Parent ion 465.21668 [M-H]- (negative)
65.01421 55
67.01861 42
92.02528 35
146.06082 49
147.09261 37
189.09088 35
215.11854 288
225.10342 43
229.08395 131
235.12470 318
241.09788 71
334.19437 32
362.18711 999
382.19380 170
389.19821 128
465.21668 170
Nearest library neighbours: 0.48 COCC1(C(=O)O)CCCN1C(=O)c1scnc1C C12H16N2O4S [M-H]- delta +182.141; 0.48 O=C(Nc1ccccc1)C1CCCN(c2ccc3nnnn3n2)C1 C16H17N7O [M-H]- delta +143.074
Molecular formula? C23H27FN8O2
Give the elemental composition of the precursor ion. C23H26FN8O2-
Q: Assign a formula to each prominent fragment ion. 334.19437 C18H25FN3O2-, 241.09788 C14H13N2O2-, 235.12470 C13H16FN2O-, 229.08395 C10H9N6O-, 225.10342 C14H13N2O-, 215.11854 C13H15N2O-, 146.06082 C9H8NO-, 67.01861 C4H3O-
Moieties: amide, benzene ring, piperidine, aryl fluoride
Compound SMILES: O=C(Nc1ccc(F)c(NC(=O)C2CCCCC2)c1)C1CCN(c2ccc3nnnn3n2)CC1
Instrument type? Orbitrap ID-X
Collision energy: 30% (normalized)
